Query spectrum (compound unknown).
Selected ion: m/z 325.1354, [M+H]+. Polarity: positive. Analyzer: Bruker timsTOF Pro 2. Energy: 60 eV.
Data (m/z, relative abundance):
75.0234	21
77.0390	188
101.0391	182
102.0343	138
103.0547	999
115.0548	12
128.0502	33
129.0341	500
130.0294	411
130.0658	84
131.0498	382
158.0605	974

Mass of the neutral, [M+H]+ basis: 325.1354 - 1.0073 = 324.1281 Da
Formula: C19H17FN2O2, +2.2 ppm, RDBE 12 (one of 50 candidates at 10 ppm).
Main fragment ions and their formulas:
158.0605 C10H8NO+, loss of C9H10FNO
103.0547 C8H7+, loss of C11H11FN2O2
102.0343 C7H4N+, loss of C12H14FNO2
101.0391 C8H5+, loss of C11H13FN2O2
77.0390 C6H5+, loss of C13H13FN2O2; phenyl
Pieces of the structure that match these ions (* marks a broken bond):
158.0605 *CN1C(=C)c2ccccc2C1=O
101.0391 *C(=C)c1ccccc1*
Everything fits C=C1c2ccccc2C(=O)N1CC(=O)NCCc1cccc(F)c1, a C19H17FN2O2 molecule.
